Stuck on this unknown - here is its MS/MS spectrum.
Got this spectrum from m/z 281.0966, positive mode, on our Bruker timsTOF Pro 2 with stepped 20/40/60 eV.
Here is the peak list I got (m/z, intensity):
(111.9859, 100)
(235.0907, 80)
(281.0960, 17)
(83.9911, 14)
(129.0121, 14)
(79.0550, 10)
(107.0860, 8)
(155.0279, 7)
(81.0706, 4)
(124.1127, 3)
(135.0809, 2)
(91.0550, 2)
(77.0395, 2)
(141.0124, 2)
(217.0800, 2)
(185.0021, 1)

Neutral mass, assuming [M+H]+: 281.0966 - 1.0073 = 280.0893 Da.
Only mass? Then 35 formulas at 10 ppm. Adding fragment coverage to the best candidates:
C10H17FN2O4S +0.1 ppm, 100%
C13H16N2O3S +4.1 ppm, 100%
C8H14F2N6OS -8.8 ppm, 100%
Tied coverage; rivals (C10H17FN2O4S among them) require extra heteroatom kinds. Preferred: C13H16N2O3S, +4.1 ppm, RDBE 7.
Fragment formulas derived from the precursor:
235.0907 C12H15N2OS+, loss of formic acid (or H2O + CO) (CH2O2)
155.0279 C6H7N2OS+, loss of C7H10O2
129.0121 C4H5N2OS+, loss of C9H12O2
111.9859 C4H2NOS+, loss of C9H15NO2
107.0860 C8H11+, loss of C5H6N2O3S
83.9911 C3H2NS+, loss of C10H15NO3
81.0706 C6H9+, loss of C7H8N2O3S
79.0550 C6H7+, loss of C7H10N2O3S
Substructure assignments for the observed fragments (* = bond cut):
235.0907 *C1CC2CCCCC2N1C(=O)c1cscn1
129.0121 *N(*)C(=O)c1cscn1
111.9859 *C(=O)c1cscn1
83.9911 *c1cscn1
In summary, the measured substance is O=C(O)C1CC2CCCCC2N1C(=O)c1cscn1, of composition C13H16N2O3S.
